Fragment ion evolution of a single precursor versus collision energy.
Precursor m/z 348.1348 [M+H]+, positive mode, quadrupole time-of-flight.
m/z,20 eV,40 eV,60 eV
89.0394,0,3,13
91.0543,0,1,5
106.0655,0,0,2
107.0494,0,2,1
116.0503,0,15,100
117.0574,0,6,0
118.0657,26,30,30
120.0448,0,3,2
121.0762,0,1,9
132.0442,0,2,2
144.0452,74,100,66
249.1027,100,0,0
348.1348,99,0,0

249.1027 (C16H13N2O+) is most intense at low collision energy but is overtaken by 116.0503 (C8H6N+) at high collision energy.
1. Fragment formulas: 249.1027 C16H13N2O+; 144.0452 C9H6NO+; 118.0657 C8H8N+; 116.0503 C8H6N+; 89.0394 C7H5+
2. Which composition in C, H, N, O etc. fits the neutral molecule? C20H17N3O3
3. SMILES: O=C1CCC(=O)N1Cc1ccc(NC(=O)c2cc3ccccn3c2)cc1
